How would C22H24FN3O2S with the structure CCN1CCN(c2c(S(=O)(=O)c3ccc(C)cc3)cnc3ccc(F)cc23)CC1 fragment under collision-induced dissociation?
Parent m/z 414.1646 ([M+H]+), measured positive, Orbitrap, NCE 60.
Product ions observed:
383.110 18
343.091 27
258.140 12
244.124 37
209.018 8
203.062 14
201.082 17
188.074 20
187.067 80
175.067 11
161.063 7
160.055 6
146.040 24
119.085 34
98.096 9
84.080 41
72.080 100
70.065 30
56.049 11
44.049 36
